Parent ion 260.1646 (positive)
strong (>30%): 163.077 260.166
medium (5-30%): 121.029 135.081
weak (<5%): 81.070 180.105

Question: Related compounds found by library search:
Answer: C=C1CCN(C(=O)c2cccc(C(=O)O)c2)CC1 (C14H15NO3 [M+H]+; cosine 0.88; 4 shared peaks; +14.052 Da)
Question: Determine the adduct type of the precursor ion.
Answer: [M+H-CH3OH]+
Question: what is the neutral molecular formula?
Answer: C17H25NO3
Question: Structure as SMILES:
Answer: CCCOc1cccc(C(=O)NCC2(COC)CCC2)c1
Question: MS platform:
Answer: Bruker timsTOF Pro 2
Question: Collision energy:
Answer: stepped 20/40/60 eV
Question: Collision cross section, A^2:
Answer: 166.5
